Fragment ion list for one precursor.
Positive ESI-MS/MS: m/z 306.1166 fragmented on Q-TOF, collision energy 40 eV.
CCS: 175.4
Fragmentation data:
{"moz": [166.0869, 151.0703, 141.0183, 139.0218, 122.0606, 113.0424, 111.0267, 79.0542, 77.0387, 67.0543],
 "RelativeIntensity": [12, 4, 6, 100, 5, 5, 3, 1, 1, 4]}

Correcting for [M+H]+, the parent compound comes out at 306.1166 - 1.0073 = 305.1093 Da.
38 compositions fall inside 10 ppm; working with C16H19NO3S (+2.5 ppm; RDBE 8).
Top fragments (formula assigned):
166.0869 C9H12NO2+, loss of C7H8OS
139.0218 C7H7OS+, loss of C9H13NO2
122.0606 C7H8NO+, loss of C9H12O2S
113.0424 C6H9S+, loss of C10H11NO3
111.0267 C6H7S+, loss of C10H13NO3
Substructure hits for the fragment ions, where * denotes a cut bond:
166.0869 *Nc1cc(OC)c(OC)cc1C
139.0218 *C(=O)c1cc(C)c(C)s1
113.0424 *c1cc(C)c(C)s1
111.0267 *c1cc(C)c(C)s1
Annotation: COc1cc(C)c(NC(=O)c2cc(C)c(C)s2)cc1OC, C16H19NO3S
